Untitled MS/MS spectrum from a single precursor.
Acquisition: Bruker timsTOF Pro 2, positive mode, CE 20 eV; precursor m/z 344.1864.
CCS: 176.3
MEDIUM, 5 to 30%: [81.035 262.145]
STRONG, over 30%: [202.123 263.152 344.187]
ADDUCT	[M+H]+
FRAGMENTS	263.152 C15H21NO3+; 262.145 C15H20NO3+; 202.123 C13H16NO+; 81.035 C5H5O+
FORMULA	C20H25NO4
RDBE	9
SMILES	OC(COCc1ccco1)CN1CC2(CCOCC2)c2ccccc21
